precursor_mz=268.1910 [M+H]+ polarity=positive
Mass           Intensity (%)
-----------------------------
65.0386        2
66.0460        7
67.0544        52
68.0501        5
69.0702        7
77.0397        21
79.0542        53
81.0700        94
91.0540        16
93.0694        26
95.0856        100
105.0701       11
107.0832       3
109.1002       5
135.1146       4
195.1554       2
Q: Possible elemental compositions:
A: C15H25NO3 (+1.0 ppm), C12H26FNO4 (-3.2 ppm), C10H26ClN5O (+4.2 ppm), C8H22FN7O2 (+6.8 ppm); 8 CHNOPSFCl formulas within 10 ppm
Q: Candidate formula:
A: C15H25NO3
Q: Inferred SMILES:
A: O=C(C1CCC2CCCCC2C1)N1CC(O)(CO)C1
Q: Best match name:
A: 1-(decahydronaphthalene-2-carbonyl)-3-(hydroxymethyl)azetidin-3-ol
Q: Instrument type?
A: Bruker timsTOF Pro 2
Q: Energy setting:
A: 60 eV
Q: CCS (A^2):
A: 168.2
